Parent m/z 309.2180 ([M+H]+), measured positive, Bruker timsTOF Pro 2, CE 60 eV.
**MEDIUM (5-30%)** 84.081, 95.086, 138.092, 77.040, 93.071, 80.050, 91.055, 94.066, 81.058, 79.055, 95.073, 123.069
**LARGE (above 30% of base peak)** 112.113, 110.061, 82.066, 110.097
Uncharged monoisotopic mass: 308.2100. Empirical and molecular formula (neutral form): C17H28N2O3. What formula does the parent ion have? C17H29N2O3+. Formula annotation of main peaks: 138.092 C8H12NO+, 112.113 C7H14N+, 110.097 C7H12N+, 110.061 C6H8NO+, 95.086 C7H11+, 84.081 C5H10N+, 82.066 C5H8N+, 77.040 C6H5+. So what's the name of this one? 2-(3,5-diethyl-1,2-oxazol-4-yl)-1-[3-(methoxymethyl)azepan-1-yl]ethan-1-one. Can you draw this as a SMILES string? CCc1noc(CC)c1CC(=O)N1CCCCC(COC)C1.
